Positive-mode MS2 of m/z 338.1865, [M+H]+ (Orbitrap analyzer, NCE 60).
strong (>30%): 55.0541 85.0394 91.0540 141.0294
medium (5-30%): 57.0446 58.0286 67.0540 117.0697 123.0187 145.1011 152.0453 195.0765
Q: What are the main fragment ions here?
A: 145.1011 C11H13+; 123.0187 C5H3N2O2+; 117.0697 C9H9+; 91.0540 C7H7+; 55.0541 C4H7+
Q: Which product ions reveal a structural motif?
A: 91.0540 = benzyl/tropylium
Q: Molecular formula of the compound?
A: C20H23N3O2
Q: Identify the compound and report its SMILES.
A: O=C(c1cnc(OCC2CC2)cn1)N1CCCC1Cc1ccccc1
